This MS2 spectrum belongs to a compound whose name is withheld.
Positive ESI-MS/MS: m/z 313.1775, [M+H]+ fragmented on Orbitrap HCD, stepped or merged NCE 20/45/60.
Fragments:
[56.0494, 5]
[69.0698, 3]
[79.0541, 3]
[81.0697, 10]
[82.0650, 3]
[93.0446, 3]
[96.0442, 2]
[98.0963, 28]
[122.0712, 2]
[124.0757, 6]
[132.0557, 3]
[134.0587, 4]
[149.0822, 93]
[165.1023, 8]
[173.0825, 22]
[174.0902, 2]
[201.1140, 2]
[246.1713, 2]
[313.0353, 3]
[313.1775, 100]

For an [M+H]+ ion, the uncharged species has mass 313.1775 - 1.0073 = 312.1702 Da.
15 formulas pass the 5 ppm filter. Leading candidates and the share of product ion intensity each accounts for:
C16H20N6O +1.2 ppm, 100%
C13H21FN6O2 -2.5 ppm, 88%
C14H25N4O2P -4.1 ppm, 87%
C15H25ClN4O -4.7 ppm, 85%
Formula C16H20N6O matches the most product ion signal (+1.2 ppm, 10 rings plus double bonds).
Explaining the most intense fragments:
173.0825 C9H9N4+, loss of C7H12N2O
165.1023 C9H13N2O+, loss of C7H8N4
149.0822 C7H9N4+, loss of C9H12N2O
124.0757 C7H10NO+, loss of C9H11N5
98.0963 C6H12N+, loss of C10H9N5O
81.0697 C6H9+, loss of C10H12N6O
56.0494 C3H6N+, loss of C13H15N5O
Observed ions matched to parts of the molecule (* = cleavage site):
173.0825 *CC(*)N(C)c1ncnc2[nH]ccc12
165.1023 *C1CN(C(=O)CC#N)CCC1C
149.0822 *N(C)c1ncnc2[nH]ccc12
124.0757 *C(=O)N1CCC(C)C(*)C1
Our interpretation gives Tofacitinib (C16H20N6O): O=C(CC#N)N1CCC(C)C(N(C)c2ncnc3[nH]ccc23)C1
